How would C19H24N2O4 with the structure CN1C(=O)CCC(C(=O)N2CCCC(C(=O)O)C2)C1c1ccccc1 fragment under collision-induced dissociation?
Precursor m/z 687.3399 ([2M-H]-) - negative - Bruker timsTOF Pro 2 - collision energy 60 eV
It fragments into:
(128.0715 23) [C6H10NO2-], (131.0863 3) [C10H11-], (180.1033 25) [C10H14NO2-],
(188.1083 4) [C12H14NO-], (242.1555 3) [C16H20NO-], (299.1768 100) [C18H23N2O2-],
(343.1673 40) [C19H23N2O4-]
CCS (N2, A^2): 253.8
